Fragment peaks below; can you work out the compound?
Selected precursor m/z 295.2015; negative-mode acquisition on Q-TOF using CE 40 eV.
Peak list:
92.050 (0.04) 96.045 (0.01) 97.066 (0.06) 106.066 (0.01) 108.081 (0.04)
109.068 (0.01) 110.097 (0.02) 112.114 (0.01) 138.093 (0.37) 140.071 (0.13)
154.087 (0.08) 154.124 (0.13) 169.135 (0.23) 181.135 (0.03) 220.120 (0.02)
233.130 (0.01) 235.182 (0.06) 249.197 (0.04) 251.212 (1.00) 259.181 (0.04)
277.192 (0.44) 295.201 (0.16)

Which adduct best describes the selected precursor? [M-H]-
So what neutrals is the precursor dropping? H2O (water) to 277.192, CO2 (carbon dioxide) to 251.212
Molecular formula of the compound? C16H28N2O3
Propose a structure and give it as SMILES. CC1CCCC(C(=O)O)N1CC(=O)NCC1CCCCC1
